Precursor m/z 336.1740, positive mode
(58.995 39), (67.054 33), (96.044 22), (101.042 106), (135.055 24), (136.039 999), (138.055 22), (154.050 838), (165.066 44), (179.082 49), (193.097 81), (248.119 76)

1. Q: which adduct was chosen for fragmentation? [M+H]+
2. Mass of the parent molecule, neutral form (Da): 335.1667
3. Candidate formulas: C17H25N3O2S (-0.1 ppm), C15H27FNO4P (+1.6 ppm), C25H21N (-2.0 ppm), C19H26ClNO2 (+4.5 ppm); 16 CHNOPSFCl formulas within 5 ppm
4. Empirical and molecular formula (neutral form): C17H25N3O2S
5. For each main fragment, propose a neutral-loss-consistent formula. 193.097 C10H13N2O2+; 136.039 C7H6NO2+; 101.042 C5H9S+
6. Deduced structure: Cn1cccc(C(=O)N2CCCN(C3CCSCC3)CC2)c1=O
7. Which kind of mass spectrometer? Orbitrap ID-X
8. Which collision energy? 60% (normalized)
